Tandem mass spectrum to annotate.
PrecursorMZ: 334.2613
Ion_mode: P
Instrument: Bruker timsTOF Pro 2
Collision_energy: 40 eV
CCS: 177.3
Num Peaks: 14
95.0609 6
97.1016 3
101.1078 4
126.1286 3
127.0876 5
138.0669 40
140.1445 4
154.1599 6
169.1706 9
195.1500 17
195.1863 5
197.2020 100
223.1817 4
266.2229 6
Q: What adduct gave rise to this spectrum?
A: [M+H]+
Q: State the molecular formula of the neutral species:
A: C18H31N5O
Q: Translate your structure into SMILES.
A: C(C1CCCCC1)N1CCCN(C(=O)NCCn2cccn2)CC1
